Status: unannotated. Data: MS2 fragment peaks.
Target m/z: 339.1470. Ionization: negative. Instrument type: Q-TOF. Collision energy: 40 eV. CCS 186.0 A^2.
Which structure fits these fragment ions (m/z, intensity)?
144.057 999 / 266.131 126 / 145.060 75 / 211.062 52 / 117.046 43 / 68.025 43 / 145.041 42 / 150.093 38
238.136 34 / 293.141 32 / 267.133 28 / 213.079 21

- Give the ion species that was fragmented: [M-H]-
- Neutral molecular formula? C18H20N4O3
- Substructure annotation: carboxylic acid; amide; benzene ring; pyrrolidine
- Deduced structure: O=C(O)C1CC2CCCCC2N1C(=O)c1ccc(-n2cncn2)cc1
- Substance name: 1-[4-(1H-1,2,4-triazol-1-yl)benzoyl]-octahydro-1H-indole-2-carboxylic acid
